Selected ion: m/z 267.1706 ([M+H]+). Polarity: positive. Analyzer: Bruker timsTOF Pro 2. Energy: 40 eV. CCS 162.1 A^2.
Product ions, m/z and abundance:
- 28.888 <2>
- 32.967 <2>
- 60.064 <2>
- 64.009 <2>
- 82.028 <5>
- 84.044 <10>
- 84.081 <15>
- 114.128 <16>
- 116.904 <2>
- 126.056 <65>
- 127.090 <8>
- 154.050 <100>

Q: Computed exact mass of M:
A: 266.1630
Q: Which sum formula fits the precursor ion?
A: C14H23N2O3+
Q: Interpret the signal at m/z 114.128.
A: C7H16N+
Q: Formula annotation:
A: C14H22N2O3
Q: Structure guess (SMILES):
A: CCN(C(=O)CCN1C(=O)CCC1=O)C1CCCC1
